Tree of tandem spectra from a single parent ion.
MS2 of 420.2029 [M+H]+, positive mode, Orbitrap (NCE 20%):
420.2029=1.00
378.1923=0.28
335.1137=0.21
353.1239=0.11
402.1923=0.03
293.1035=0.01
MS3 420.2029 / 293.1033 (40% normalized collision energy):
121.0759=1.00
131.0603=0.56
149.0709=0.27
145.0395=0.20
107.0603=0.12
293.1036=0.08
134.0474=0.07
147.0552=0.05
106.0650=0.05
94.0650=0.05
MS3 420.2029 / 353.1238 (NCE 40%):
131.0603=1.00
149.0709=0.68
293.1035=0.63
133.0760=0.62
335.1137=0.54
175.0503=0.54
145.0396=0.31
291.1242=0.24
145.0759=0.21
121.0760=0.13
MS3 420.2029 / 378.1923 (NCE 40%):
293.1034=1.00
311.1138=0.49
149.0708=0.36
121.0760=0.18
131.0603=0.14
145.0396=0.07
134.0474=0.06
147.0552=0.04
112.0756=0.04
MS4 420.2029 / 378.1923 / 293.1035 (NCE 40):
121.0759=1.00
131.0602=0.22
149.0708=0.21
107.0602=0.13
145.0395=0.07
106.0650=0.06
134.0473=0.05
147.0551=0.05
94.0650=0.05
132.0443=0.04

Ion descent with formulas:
C23H26N5O3+, minus C7H13NO gives C16H13N4O2+
C23H26N5O3+, minus C2H2O gives C21H24N5O2+, minus C5H11N gives C16H13N4O2+
Question: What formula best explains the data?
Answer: C23H25N5O3
Question: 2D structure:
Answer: CC(=O)Nc1ccc(NC(=O)Cn2nc(C(=O)N3CCCCC3)c3ccccc32)cc1
Question: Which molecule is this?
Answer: N-(4-ACETAMIDOPHENYL)-2-[3-(PIPERIDINE-1-CARBONYL)-1H-INDAZOL-1-YL]ACETAMIDE
